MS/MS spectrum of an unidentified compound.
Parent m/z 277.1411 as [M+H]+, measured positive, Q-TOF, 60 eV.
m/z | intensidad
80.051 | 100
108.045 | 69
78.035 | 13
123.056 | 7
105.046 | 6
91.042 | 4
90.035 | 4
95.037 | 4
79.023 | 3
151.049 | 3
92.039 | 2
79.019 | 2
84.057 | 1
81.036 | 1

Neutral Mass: 276.1335
Precursor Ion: C12H17N6O2+
Fragments: 123.056 C6H7N2O+; 108.045 C6H6NO+; 105.046 C6H5N2+; 95.037 C3H3N4+; 91.042 C6H5N+; 90.035 C6H4N+; 80.051 C5H6N+; 78.035 C5H4N+
Formula: C12H16N6O2
Rdbe: 8
Groups: amide, pyridine
Smiles: CC(C)Oc1ccc(CNC(=O)Cn2cnnn2)cn1
